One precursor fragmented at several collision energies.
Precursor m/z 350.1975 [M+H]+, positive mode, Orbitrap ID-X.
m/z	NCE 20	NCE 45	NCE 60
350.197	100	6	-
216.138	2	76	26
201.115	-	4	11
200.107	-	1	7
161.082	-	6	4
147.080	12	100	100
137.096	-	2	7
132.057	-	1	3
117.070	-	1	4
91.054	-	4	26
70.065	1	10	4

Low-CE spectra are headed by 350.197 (C20H24N5O+); high-CE spectra are headed by 147.080 (C10H11O+).
1. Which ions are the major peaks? 216.138 C14H18NO+; 147.080 C10H11O+; 91.054 C7H7+
2. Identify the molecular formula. C20H23N5O
3. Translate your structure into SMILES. CC(C)c1ccc(C(=O)N2CCN(c3cccc4nncn34)CC2)cc1
